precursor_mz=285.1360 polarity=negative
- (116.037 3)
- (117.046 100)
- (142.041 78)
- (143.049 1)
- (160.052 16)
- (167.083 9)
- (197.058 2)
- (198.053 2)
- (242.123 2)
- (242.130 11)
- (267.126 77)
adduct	[M-H]-
formula	C15H18N4O2
smiles	CC1CCN(C(=O)c2cc3cccnc3[nH]2)C(C(N)=O)C1
instrument	Bruker timsTOF Pro 2
collision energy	40 eV
ccs	168.0
